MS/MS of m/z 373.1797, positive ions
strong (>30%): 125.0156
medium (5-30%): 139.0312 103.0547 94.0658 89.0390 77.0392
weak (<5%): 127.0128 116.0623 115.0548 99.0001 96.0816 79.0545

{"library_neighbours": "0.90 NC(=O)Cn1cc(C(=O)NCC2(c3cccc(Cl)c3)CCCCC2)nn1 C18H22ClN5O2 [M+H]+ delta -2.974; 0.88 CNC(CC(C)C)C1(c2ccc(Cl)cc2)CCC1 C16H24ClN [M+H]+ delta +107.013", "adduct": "[M+H]+", "candidate_formulas": "C20H25ClN4O (+2.0 ppm), C17H35Cl2O2P (-7.4 ppm), C20H30ClFOS (+9.2 ppm); 79 CHNOPSFCl formulas within 10 ppm", "formula": "C20H25ClN4O", "precursor_ion": "C20H26ClN4O+", "fragments": "139.0312 C8H8Cl+; 125.0156 C7H6Cl+; 116.0623 C9H8+; 115.0548 C9H7+; 103.0547 C8H7+; 89.0390 C7H5+; 79.0545 C6H7+; 77.0392 C6H5+", "smiles": "O=C(NC(c1cccc(Cl)c1)C1CCCCC1)C1CCc2[nH]nnc2C1", "instrument": "Bruker timsTOF Pro 2", "collision_energy": "60 eV", "ccs": "193.2"}
